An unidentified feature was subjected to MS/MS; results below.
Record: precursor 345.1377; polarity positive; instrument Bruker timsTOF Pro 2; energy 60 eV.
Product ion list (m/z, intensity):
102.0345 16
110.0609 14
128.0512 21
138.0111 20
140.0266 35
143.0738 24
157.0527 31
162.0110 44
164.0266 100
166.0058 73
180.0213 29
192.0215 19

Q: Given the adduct [M+H]+, what is the neutral mass? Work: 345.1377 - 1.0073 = 344.1304 Da.
Mass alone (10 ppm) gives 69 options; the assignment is C19H21ClN2O2, error +3.7 ppm, RDBE 10.
Fragment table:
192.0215 C10H7ClNO+, loss of C9H15NO
180.0213 C9H7ClNO+, loss of C10H15NO
166.0058 C8H5ClNO+, loss of C11H17NO
164.0266 C9H7ClN+, loss of C10H15NO2
162.0110 C9H5ClN+, loss of C10H17NO2
143.0738 C10H9N+, loss of C9H13ClNO2
140.0266 C7H7ClN+, loss of C12H15NO2
138.0111 C7H5ClN+, loss of C12H17NO2
128.0512 C9H6N+, loss of C10H16ClNO2
Everything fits O=C(Cc1c(C)noc1C)N1CC2(CCCC2)c2cccc(Cl)c21, a C19H21ClN2O2 molecule.
Isomeric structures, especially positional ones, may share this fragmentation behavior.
